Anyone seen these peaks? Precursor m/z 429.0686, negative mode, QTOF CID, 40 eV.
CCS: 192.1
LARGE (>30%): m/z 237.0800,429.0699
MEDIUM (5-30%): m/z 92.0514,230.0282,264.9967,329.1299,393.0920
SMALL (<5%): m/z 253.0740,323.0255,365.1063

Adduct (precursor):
[M-H]-
Exact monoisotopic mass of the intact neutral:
430.0754
Provide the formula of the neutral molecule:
C21H19ClN2O4S
Major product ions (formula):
393.0920 C21H17N2O4S-; 230.0282 C12H8NO2S-; 92.0514 C6H6N-
Contained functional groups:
amide, phenol, aniline nitrogen, sulfonamide, benzene ring, aryl chloride
Best-matching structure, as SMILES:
CN(Cc1cccc(O)c1)C(=O)c1cc(S(=O)(=O)Nc2ccccc2)ccc1Cl
